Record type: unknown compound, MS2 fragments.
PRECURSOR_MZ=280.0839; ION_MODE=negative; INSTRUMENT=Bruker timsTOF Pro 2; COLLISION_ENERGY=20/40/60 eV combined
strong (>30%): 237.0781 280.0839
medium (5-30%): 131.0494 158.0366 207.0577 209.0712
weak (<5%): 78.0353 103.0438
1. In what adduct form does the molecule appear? [M-H]-
2. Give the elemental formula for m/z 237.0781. C13H9N4O-
3. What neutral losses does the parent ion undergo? CHNO (isocyanic acid) to 237.0781
4. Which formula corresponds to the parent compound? C14H11N5O2
5. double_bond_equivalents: 12
6. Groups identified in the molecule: amide; benzene ring; pyridine; pyrazole
7. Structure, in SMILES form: O=C(N)c1n[nH]c2ccc(NC(=O)c3cccnc3)cc12
8. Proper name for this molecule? 5-(pyridine-3-amido)-1H-indazole-3-carboxamide
